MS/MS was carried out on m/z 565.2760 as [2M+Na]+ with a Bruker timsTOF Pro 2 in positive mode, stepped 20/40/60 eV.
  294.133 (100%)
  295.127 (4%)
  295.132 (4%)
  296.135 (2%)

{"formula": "C14H17N5O", "fragments": "294.133 C14H17N5NaO+"}
